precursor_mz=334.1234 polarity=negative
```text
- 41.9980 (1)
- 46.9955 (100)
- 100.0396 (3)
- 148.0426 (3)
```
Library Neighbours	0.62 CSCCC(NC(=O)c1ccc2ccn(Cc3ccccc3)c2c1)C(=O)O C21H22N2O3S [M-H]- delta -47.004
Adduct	[M-H]-
Formula	C16H21N3O3S
Class	Organic acids and derivatives > Carboxylic acids and derivatives
Smiles	CSCCC(NC(=O)NCCc1c[nH]c2ccccc12)C(=O)O
Instrument	Orbitrap ID-X
Collision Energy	60% (normalized)
